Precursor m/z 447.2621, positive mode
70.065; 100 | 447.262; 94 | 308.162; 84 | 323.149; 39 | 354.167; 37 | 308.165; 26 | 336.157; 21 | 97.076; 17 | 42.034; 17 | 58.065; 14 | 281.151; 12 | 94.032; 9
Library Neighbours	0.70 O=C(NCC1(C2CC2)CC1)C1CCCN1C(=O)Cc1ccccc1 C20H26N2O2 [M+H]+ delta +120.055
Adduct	[M+H]+
Neutral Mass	446.2543
Candidate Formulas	C26H33F3N2O (+0.7 ppm), C24H30N8O (+1.3 ppm), C14H36F2N10S2 (+3.2 ppm); 52 CHNOPSFCl formulas within 5 ppm
Formula	C24H30N8O
Smiles	CN1CCN(c2ccc(Nc3ncc4cc5n(c4n3)C3(CCCCC3)CNC5=O)nc2)CC1
Name	Trilaciclib
Instrument	Orbitrap ID-X, MSn scans merged into one pseudo-MS2
Collision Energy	stepped or merged NCE 20/40/60
